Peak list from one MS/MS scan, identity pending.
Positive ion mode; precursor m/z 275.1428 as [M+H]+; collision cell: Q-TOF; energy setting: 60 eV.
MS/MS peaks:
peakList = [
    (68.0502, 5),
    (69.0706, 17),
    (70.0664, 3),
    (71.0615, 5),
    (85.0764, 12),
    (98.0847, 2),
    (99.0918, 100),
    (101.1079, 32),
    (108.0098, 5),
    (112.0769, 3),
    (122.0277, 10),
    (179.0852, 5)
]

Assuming [M+H]+, subtracting the adduct gives 275.1428 - 1.0073 = 274.1355 Da for the neutral.
Q: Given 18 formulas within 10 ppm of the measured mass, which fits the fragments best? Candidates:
C10H16F2N6O +0.6 ppm, 98%
C12H22N2O3S +1.5 ppm, 98%
C13H15FN6 +4.7 ppm, 96%
Peak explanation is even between C12H22N2O3S and C10H16F2N6O. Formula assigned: C12H22N2O3S (+1.5 ppm, RDBE 3).
MS2 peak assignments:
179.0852 C6H15N2O2S+, loss of C6H8O
122.0277 C3H8NO2S+, loss of C9H15NO
101.1079 C5H13N2+, loss of C7H10O3S
99.0918 C5H11N2+, loss of C7H12O3S
69.0706 C5H9+, loss of C7H14N2O3S
68.0502 C4H6N+, loss of C8H17NO3S
Fragment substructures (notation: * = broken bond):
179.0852 *N1CCCN(S(C)(=O)=O)CC1
101.1079 *N1CCCN(*)CC1
99.0918 *N1CCCN(*)CC1
69.0706 *C1CCCC1
The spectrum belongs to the C12H22N2O3S compound C1CCN(S(C)(=O)=O)CCN1C(=O)C1CCCC1.
